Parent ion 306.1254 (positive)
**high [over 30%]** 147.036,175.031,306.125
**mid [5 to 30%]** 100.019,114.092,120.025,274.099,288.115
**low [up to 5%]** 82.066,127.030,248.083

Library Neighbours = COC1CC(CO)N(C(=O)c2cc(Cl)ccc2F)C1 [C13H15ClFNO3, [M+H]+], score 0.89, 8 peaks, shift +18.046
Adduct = [M+H]+
Neutral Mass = 305.1176
Candidate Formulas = C15H16FN3O3 (+1.8 ppm), C8H19N9S2 (-7.7 ppm), C12H20FN3O3S (-9.2 ppm); 41 CHNOPSFCl formulas within 10 ppm
Formula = C15H16FN3O3
Fragments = 288.115 C15H15FN3O2+, 274.099 C14H13FN3O2+, 175.031 C9H4FN2O+, 147.036 C8H4FN2+, 114.092 C6H12NO+, 82.066 C5H8N+
Groups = amide; alcohol; methoxy; benzene ring; pyrrolidine; aryl fluoride
Smiles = c1c(F)c(C(=O)N2CC(OC)CC2CO)cc2nccnc12
Instrument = Bruker timsTOF Pro 2
Collision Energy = 20/40/60 eV combined
Ccs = 167.1
